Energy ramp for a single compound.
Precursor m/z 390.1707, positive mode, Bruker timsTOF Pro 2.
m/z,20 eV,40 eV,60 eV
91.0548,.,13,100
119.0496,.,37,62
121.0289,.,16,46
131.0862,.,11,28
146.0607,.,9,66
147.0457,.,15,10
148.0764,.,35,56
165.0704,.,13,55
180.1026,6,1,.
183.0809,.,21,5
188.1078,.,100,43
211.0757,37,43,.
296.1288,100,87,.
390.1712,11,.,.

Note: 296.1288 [C18H18NO3+] is the top peak at low CE, replaced by 91.0548 [C7H7+] once the energy is high.
{"adduct": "[M+H]+", "formula": "C24H23NO4", "name": "N-[(2,3-dihydro-1,4-benzodioxin-2-yl)methyl]-N-methyl-2-(phenoxymethyl)benzamide", "smiles": "CN(CC1COc2ccccc2O1)C(=O)c1ccccc1COc1ccccc1"}
